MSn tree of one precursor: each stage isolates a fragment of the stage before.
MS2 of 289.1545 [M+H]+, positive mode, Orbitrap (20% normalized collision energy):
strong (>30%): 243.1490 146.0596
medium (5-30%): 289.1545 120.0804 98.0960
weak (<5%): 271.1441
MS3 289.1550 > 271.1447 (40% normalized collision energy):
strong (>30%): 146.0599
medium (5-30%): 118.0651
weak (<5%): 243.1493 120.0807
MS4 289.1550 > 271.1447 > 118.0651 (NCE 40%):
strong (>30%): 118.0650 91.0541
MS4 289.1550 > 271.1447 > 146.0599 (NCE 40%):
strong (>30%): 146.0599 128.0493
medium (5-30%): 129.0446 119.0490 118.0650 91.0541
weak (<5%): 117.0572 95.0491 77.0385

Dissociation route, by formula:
C16H21N2O3+ -(H2O)-> C16H19N2O2+ -(C8H11NO2)-> C8H8N+
C16H21N2O3+ -(H2O)-> C16H19N2O2+ -(C7H11NO)-> C9H8NO+
formula	C16H20N2O3
smiles	O=C(NC1(C(=O)O)CCCCC1)N1CCc2ccccc21
